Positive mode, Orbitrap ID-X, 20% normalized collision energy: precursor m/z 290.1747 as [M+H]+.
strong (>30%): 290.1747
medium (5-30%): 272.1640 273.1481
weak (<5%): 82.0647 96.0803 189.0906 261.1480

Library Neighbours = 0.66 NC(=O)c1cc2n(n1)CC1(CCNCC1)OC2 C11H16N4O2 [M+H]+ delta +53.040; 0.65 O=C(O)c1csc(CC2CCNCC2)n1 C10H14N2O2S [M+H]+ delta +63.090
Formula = C17H23NO3
Fragments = 273.1481 C17H21O3+, 272.1640 C17H22NO2+, 261.1480 C16H21O3+
Class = Benzenoids > Indanes > Indanones
Smiles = COc1cc2c(cc1OC)C(=O)C(CC1CCNCC1)C2
